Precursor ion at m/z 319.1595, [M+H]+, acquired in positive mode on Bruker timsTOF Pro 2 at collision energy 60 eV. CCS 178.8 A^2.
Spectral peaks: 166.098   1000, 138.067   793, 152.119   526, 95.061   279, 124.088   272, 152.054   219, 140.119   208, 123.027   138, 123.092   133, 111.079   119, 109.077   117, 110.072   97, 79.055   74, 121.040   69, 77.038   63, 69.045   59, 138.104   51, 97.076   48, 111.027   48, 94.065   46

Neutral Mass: 318.1514
Precursor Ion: C16H23N4OS+
Fragments: 166.098 C8H12N3O+, 152.119 C8H14N3+, 152.054 C8H10NS+, 140.119 C7H14N3+, 138.067 C6H8N3O+, 124.088 C6H10N3+, 123.027 C7H7S+, 95.061 C5H7N2+
Formula: C16H22N4OS
Rdbe: 8
Groups: amide, tertiary amine, thiophene, pyrazole
Name: N-(1-ethyl-3,5-dimethyl-1H-pyrazol-4-yl)-2-{4H,5H,6H,7H-thieno[3,2-c]pyridin-5-yl}acetamide
Smiles: c1cc2c(s1)CCN(CC(=O)Nc1c(C)nn(CC)c1C)C2
